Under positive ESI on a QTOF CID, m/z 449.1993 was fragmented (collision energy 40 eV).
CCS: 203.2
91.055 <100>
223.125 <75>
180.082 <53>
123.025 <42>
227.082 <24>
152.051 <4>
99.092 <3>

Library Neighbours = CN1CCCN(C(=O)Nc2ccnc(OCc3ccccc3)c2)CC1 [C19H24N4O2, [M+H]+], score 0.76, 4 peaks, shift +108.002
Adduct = [M+H]+
Formula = C25H25FN4O3
Fragments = 227.082 C13H11N2O2+, 223.125 C12H16FN2O+, 180.082 C10H11FNO+, 152.051 C8H7FNO+, 123.025 C7H4FO+
Smiles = c1ccc(F)c(C(=O)N2CCCN(C(=O)Nc3cccn(Cc4ccccc4)c3=O)CC2)c1
